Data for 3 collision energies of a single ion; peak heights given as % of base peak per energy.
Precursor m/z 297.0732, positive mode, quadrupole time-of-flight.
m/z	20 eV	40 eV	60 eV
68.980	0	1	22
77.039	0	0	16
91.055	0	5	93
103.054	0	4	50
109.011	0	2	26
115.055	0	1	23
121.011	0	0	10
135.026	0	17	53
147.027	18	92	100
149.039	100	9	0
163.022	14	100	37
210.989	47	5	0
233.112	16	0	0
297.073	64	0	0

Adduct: [M+H]+
Fragments: 210.989 C9H7O2S2+; 147.027 C9H7S+; 135.026 C8H7S+; 77.039 C6H5+
Formula: C13H16N2O2S2
Smiles: Cc1sc2ccccc2c1S(=O)(=O)N1CCC(N)C1
Name: 1-[(2-methyl-1-benzothiophen-3-yl)sulfonyl]pyrrolidin-3-amine
